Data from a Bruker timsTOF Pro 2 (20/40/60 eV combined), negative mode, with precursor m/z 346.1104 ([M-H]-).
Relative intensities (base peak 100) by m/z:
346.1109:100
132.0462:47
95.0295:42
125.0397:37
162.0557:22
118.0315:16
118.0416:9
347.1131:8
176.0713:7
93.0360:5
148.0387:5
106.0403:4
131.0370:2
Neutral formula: C18H18FNO5. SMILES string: COC(=O)c1cc(F)ccc1COc1ccc(C(=O)NCCO)cc1.
